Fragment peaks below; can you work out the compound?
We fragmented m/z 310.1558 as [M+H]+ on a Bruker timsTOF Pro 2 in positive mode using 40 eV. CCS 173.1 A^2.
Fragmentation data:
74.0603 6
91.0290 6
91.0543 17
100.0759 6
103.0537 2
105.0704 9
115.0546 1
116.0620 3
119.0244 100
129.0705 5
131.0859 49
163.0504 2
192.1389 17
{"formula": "C18H19N3O2", "smiles": "N#Cc1cc(C(=O)N2CCOC(CCc3ccccc3)C2)c[nH]1", "name": "4-[2-(2-phenylethyl)morpholine-4-carbonyl]-1H-pyrrole-2-carbonitrile"}
